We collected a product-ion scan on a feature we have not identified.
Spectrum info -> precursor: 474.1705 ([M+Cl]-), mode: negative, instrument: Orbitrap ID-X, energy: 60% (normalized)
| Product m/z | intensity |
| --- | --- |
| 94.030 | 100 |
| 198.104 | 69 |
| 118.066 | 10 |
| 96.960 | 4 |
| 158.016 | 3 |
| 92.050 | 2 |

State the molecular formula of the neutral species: C26H25N5O2. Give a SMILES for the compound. O=C(Nc1cc(C2CC2)nn1-c1ccccc1)NC(Cn1ccccc1=O)c1ccccc1.
